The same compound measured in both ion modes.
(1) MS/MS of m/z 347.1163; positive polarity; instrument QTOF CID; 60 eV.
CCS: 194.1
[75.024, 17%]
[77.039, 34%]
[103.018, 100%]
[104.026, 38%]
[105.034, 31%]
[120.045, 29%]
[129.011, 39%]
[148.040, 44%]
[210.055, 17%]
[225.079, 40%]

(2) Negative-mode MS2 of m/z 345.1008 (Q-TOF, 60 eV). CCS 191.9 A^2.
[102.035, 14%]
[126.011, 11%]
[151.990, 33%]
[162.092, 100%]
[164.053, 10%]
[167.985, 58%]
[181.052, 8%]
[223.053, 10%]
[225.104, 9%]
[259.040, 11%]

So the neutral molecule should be 346.1090 from 347.1163 as [M+H]+; 346.1081 from 345.1008 as [M-H]-.
{"formula": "C18H19ClN2O3", "fragments": "from the [M-H]- precursor, 167.985 C7H3ClNO2-, 162.092 C10H12NO-, 151.990 C7H3ClNO-, 126.011 C6H5ClN-, 102.035 C7H4N-", "smiles": "COc1ccc(Cl)c(NC(=O)c2ccc(C(=O)NC(C)C)cc2)c1", "name": "N1-(2-chloro-5-methoxyphenyl)-N4-(propan-2-yl)benzene-1,4-dicarboxamide"}
